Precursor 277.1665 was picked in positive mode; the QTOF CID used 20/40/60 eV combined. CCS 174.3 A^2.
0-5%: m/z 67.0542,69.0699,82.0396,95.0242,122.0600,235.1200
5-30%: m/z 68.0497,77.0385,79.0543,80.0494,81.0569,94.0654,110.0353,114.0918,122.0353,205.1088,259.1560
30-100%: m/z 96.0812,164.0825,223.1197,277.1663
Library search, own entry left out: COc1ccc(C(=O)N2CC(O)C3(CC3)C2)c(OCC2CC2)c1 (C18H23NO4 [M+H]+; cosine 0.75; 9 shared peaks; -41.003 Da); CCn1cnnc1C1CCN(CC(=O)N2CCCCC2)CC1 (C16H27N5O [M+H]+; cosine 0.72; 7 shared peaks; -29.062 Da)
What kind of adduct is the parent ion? [M+H]+
Formula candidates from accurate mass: C11H21FN4O3 (-2.0 ppm), C14H20N4O2 (+2.2 ppm), C14H28OS2 (+3.9 ppm), C13H25ClN2O2 (-4.5 ppm), C9H21ClN8 (+5.3 ppm); 8 CHNOPSFCl formulas within 10 ppm
Which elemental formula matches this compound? C14H20N4O2
Predicted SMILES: O=C(Nc1cnn(CC2CC2)c1)N1CC(O)C2(CC2)C1
Compound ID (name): N-[1-(cyclopropylmethyl)-1H-pyrazol-4-yl]-7-hydroxy-5-azaspiro[2.4]heptane-5-carboxamide
